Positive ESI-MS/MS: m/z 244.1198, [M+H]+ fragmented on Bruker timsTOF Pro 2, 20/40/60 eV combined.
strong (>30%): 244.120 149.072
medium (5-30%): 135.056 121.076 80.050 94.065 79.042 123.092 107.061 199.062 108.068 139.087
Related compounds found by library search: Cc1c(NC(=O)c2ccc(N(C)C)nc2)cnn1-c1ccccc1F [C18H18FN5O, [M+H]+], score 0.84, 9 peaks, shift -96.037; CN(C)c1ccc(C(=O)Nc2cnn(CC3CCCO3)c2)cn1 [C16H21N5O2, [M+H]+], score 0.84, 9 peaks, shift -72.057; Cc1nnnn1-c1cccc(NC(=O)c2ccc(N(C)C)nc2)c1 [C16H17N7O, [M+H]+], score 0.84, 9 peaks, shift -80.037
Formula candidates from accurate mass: C12H13N5O (+2.1 ppm), C9H14FN5O2 (-2.6 ppm), C8H18FNO6 (+2.9 ppm), C12H21NS2 (+4.0 ppm), C11H18ClN3O (-5.4 ppm); 11 CHNOPSFCl formulas within 10 ppm
Top-ranked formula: C12H13N5O
Fragment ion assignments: 199.062 C10H7N4O+, 149.072 C8H9N2O+, 135.056 C7H7N2O+, 123.092 C7H11N2+, 121.076 C7H9N2+, 107.061 C6H7N2+, 80.050 C5H6N+, 79.042 C5H5N+
Which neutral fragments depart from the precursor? C2H7N (dimethylamine or ethylamine) to 199.062
Structure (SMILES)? CN(C)c1ccc(C(=O)Nc2cnccn2)cn1
Exam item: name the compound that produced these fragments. 6-(dimethylamino)-N-(pyrazin-2-yl)pyridine-3-carboxamide
